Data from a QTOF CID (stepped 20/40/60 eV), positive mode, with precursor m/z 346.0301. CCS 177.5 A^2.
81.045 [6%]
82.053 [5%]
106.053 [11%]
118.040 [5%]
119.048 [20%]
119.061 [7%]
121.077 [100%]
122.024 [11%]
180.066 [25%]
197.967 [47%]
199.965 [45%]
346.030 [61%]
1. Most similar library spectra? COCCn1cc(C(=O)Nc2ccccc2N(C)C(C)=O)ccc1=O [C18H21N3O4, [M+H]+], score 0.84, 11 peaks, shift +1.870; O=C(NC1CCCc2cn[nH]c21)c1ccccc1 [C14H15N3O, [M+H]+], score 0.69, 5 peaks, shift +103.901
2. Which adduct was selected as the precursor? [M+H]+
3. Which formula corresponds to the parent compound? C14H12BrN5O
4. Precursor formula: C14H13BrN5O+
5. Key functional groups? pyridine, imidazole, aryl bromide
6. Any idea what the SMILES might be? C1CCC(c2nc(-c3cncc(Br)c3)no2)n2ccnc21
